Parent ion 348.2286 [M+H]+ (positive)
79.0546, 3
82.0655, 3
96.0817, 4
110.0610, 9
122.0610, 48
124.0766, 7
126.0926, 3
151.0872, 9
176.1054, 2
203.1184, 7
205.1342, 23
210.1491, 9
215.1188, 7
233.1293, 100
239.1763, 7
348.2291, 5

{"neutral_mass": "347.2209", "formula": "C19H29N3O3", "precursor_ion": "C19H30N3O3+", "fragments": "233.1293 C13H17N2O2+; 205.1342 C12H17N2O+; 122.0610 C7H8NO+", "groups": "amide; methoxy; tertiary amine; pyridine; piperidine; morpholine", "smiles": "COc1cccc(CN2CCC(C(=O)N3CC(C)OC(C)C3)CC2)n1", "instrument": "Bruker timsTOF Pro 2", "collision_energy": "40 eV", "ccs": "192.1"}
